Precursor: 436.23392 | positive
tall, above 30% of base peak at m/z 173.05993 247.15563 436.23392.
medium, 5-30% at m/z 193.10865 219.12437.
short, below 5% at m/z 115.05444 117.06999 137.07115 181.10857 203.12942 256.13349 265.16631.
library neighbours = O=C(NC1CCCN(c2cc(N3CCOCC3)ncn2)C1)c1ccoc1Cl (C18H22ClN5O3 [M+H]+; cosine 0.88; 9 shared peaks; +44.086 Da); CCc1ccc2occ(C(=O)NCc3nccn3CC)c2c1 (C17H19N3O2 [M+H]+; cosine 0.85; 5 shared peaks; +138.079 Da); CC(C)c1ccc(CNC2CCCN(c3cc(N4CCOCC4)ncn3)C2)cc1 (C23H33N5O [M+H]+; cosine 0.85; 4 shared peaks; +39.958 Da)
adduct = [M+H]+
candidate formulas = C20H34FNO8 (-0.5 ppm), C24H29N5O3 (-0.9 ppm), C17H35ClN7O2P (-2.7 ppm), C19H37F4NOS2 (+3.2 ppm), C12H32F2N9O4P (-3.8 ppm); 45 CHNOPSFCl formulas within 5 ppm
formula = C24H29N5O3
groups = amide, benzene ring, piperidine, morpholine, furan, pyrimidine
smiles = CCc1ccc2occ(C(=O)NC3CCCN(c4cc(N5CCOCC5)ncn4)C3)c2c1
instrument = Orbitrap ID-X
collision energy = stepped or merged NCE 20/45/60
